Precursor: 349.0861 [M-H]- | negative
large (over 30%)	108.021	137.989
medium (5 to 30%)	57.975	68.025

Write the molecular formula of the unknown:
C16H18N2O5S
Which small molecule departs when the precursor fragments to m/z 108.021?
C10H13N2O3S
Structure, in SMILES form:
CCOC(=O)Cc1csc(NC(=O)COc2ccc(OC)cc2)n1
MS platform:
Orbitrap ID-X
Energy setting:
NCE 60%
